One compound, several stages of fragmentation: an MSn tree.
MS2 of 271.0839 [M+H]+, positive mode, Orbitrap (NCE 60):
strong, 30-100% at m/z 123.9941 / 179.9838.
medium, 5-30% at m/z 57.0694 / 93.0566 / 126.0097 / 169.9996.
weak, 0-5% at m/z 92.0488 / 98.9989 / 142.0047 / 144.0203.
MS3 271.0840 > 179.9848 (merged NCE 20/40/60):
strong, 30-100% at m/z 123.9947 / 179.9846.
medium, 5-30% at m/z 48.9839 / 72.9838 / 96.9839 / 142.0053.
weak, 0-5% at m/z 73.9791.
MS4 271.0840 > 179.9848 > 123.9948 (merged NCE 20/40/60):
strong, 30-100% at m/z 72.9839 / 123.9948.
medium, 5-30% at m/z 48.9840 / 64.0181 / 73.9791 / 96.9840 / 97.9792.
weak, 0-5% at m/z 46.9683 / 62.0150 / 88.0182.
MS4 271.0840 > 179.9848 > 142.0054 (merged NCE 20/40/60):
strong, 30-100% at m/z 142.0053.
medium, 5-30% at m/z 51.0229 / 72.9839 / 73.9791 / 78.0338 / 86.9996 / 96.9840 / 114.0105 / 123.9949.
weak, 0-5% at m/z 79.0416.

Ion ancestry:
C12H16ClN2O3+ -(C4H13NO)-> C8H3ClNO2+ -(C2O2)-> C6H3ClN+
1. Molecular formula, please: C12H15ClN2O3
2. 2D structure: CC(C)(C)NC(=O)Nc1ccc(Cl)c(C(=O)O)c1
